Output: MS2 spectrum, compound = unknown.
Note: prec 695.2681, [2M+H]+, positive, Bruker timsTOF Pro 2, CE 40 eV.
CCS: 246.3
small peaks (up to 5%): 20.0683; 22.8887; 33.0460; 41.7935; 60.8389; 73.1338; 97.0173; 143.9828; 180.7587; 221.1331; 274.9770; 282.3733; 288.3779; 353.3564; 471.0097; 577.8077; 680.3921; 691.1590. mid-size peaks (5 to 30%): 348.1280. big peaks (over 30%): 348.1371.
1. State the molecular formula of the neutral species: C17H21N3O3S
2. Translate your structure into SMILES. C=CC(C)(C)c1nnc(-c2cccc(S(=O)(=O)N3CCCC3)c2)o1
